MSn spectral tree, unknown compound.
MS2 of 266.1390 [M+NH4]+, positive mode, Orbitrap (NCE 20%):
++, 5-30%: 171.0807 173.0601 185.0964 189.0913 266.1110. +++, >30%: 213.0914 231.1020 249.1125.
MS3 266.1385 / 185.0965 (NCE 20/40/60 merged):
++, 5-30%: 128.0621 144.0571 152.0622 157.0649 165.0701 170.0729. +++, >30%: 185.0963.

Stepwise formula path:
C14H20NO4+, minus CH7NO3 gives C13H13O+
Neutral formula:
C14H16O4
Tentative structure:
CC(=O)CCCC1Cc2cccc(O)c2C(=O)O1
Annotated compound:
3-(4-Oxopentyl)-8-hydroxy-3,4-dihydro-1H-2-benzopyran-1-one
Most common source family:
Trichocomaceae
